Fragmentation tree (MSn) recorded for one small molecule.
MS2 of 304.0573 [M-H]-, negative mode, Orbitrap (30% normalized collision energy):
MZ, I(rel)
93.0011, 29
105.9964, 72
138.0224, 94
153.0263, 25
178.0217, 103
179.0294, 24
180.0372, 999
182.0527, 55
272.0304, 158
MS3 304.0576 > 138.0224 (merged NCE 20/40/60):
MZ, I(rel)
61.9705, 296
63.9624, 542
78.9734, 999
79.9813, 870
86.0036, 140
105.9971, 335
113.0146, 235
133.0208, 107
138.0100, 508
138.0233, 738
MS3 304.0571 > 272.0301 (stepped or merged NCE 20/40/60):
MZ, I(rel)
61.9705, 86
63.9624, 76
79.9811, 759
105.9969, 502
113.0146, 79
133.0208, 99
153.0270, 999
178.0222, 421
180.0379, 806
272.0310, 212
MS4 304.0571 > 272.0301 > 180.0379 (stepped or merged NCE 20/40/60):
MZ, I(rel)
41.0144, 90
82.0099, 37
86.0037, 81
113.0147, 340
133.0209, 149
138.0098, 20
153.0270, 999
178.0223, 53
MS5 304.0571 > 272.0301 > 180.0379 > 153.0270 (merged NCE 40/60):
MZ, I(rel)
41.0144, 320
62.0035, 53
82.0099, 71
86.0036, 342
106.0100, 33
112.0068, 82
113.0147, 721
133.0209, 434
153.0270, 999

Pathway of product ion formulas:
C11H12F2N3O3S- -(CH4O)-> C10H8F2N3O2S- -(C2H4O2S)-> C8H4F2N3- -(CHN)-> C7H3F2N2-
FORMULA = C11H13F2N3O3S
SMILES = COCCS(=O)(=O)NCc1nc2c(F)c(F)ccc2[nH]1
